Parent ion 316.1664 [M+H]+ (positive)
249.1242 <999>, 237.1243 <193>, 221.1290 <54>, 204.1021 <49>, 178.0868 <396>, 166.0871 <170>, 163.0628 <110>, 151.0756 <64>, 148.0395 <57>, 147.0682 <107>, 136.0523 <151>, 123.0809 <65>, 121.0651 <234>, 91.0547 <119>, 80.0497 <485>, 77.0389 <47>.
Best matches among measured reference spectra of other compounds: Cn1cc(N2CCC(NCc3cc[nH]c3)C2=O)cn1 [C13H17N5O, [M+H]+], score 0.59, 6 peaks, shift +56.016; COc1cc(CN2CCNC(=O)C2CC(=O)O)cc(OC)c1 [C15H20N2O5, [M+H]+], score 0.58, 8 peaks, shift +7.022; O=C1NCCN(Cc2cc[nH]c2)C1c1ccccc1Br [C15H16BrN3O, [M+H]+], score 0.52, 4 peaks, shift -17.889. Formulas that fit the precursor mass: C17H21N3O3 (+2.6 ppm), C15H23F2N3S (+3.3 ppm), C8H26N7O2PS (-4.8 ppm), C13H25F3NO2P (+5.2 ppm), C12H22ClN7O (+5.4 ppm); 33 CHNOPSFCl formulas within 10 ppm. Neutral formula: C17H21N3O3. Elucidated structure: COc1cc(OC)cc(N2CCC(NCc3ccc[nH]3)C2=O)c1. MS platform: Bruker timsTOF Pro 2. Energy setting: stepped 20/40/60 eV. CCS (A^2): 171.8.
